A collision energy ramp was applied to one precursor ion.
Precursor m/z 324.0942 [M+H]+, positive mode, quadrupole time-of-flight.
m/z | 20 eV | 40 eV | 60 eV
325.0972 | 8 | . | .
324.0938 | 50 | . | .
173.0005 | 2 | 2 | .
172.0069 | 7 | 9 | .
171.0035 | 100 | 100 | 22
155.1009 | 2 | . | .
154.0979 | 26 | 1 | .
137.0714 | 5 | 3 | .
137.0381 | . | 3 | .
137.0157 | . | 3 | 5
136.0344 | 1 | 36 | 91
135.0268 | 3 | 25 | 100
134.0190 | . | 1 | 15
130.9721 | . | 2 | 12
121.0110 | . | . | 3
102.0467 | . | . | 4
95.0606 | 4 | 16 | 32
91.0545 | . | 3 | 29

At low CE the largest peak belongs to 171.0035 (C8H8ClS+); by high CE, 135.0268 (C8H7S+) is largest.
Fragments	171.0035 C8H8ClS+, 154.0979 C7H12N3O+, 136.0344 C8H8S+, 135.0268 C8H7S+, 134.0190 C8H6S+, 130.9721 C5H4ClS+, 95.0606 C5H7N2+
Formula	C15H18ClN3OS
Smiles	Cn1cc(CCC(=O)NC2CCCc3sc(Cl)cc32)cn1
